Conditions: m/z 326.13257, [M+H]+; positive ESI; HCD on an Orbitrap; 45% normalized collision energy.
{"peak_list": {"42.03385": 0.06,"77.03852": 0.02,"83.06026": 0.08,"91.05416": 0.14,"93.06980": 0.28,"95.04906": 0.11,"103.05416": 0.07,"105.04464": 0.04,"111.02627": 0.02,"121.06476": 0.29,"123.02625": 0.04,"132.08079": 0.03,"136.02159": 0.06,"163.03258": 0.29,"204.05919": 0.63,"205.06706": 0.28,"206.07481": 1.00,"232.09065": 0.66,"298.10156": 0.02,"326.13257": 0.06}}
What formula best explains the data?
C18H19N3OS
Resolved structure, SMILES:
Cc1cccc(-n2c(C)nnc2SCCOc2ccccc2)c1
Which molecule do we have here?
3-methyl-4-(3-methylphenyl)-5-(2-phenoxyethylsulfanyl)-1,2,4-triazole
